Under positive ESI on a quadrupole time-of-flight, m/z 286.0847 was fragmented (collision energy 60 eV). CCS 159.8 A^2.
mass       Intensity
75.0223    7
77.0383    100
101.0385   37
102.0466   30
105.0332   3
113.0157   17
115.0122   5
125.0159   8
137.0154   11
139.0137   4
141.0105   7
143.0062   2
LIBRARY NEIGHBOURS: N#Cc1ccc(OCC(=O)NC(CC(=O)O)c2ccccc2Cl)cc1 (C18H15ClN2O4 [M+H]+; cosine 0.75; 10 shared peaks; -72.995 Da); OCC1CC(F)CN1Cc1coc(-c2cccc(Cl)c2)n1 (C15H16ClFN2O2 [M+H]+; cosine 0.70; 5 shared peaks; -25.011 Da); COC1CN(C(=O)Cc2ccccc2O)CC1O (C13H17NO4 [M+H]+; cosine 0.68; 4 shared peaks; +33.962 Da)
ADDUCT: [M+H]+
FORMULA: C13H16ClNO4
FRAGMENTS: 137.0154 C8H6Cl+, 125.0159 C7H6Cl+, 113.0157 C6H6Cl+, 102.0466 C8H6+, 101.0385 C8H5+, 77.0383 C6H5+, 75.0223 C6H3+
DIAGNOSTIC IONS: 125.0159 = chlorobenzyl; 77.0383 = phenyl
SMILES: C(=O)(O)CC(NC(=O)COCC)c1ccccc1Cl
